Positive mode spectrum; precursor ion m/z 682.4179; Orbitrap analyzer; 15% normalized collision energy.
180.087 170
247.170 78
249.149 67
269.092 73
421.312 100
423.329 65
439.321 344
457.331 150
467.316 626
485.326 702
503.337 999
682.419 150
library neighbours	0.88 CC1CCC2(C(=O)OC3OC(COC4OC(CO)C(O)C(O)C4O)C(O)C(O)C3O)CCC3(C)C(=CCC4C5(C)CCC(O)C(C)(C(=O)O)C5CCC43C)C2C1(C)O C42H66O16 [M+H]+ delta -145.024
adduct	[M+NH4]+
formula	C36H56O11
fragments	503.337 C30H47O6+, 485.326 C30H45O5+, 467.316 C30H43O4+, 457.331 C29H45O4+, 439.321 C29H43O3+, 421.312 C29H41O2+, 249.149 C15H21O3+, 247.170 C16H23O2+
np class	Terpenoids / Triterpenoids
smiles	CC1(C)CCC2(C(=O)OC3OC(CO)C(O)C(O)C3O)CCC3(C)C(=CCC4C5(C)CCC(O)C(C)(C(=O)O)C5CCC43C)C2C1O
name	Ilexhainanoside D
reported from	Ilex hainanensis
